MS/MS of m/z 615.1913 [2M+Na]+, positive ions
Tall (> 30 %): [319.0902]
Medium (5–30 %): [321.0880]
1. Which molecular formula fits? C11H18F2N2O3S
2. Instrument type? Bruker timsTOF Pro 2
3. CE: 40 eV
4. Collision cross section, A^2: 233.7
